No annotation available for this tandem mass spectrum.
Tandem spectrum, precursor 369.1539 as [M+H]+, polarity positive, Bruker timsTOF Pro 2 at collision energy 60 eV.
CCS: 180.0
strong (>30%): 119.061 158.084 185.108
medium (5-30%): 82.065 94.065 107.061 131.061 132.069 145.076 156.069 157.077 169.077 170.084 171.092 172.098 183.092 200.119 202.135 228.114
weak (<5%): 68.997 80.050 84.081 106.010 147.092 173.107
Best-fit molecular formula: C17H19F3N4O2. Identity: 3-[4-(1H-1,3-benzodiazol-2-yl)piperidin-1-yl]-3-oxo-N-(2,2,2-trifluoroethyl)propanamide. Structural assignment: O=C(CC(=O)N1CCC(c2nc3ccccc3[nH]2)CC1)NCC(F)(F)F.
